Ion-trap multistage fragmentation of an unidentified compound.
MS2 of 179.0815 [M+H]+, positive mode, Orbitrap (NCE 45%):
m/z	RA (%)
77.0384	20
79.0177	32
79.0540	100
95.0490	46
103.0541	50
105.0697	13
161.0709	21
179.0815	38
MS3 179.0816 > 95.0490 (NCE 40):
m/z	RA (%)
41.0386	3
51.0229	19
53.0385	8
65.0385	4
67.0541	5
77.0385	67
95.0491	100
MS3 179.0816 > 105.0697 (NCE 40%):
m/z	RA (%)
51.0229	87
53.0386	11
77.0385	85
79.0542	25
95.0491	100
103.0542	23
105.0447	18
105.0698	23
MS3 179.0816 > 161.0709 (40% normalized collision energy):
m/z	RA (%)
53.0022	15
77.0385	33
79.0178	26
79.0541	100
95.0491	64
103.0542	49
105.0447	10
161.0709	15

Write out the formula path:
C9H11N2O2+ -(H2O)-> C9H9N2O+
- Deduce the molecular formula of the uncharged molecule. C9H10N2O2
- Which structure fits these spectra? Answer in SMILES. O=C(O)c1cc2n(n1)CC1(CC1)C2
